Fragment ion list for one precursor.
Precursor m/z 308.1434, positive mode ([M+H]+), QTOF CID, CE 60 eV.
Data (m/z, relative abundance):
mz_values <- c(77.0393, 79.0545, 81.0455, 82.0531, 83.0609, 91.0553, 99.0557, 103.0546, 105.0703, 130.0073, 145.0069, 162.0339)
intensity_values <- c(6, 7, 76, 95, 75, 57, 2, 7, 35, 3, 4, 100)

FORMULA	C15H21N3O2S
SMILES	Cn1cnc(S(=O)(=O)NC(c2ccccc2)C(C)(C)C)c1
